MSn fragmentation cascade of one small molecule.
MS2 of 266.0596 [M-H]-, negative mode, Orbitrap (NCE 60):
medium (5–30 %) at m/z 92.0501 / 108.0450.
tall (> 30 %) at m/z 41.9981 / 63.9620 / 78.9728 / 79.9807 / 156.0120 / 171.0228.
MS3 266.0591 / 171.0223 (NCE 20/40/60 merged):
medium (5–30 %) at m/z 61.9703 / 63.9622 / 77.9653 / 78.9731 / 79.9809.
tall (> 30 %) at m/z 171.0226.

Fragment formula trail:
C11H12N3O3S-, minus C5H5NO gives C6H7N2O2S-
{"formula": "C11H13N3O3S", "class": "Benzenoids > Benzene and substituted derivatives > Benzenesulfonamides", "smiles": "Cc1c(C)noc1NS(=O)(=O)c1ccc(N)cc1", "name": "sulfisoxazole"}
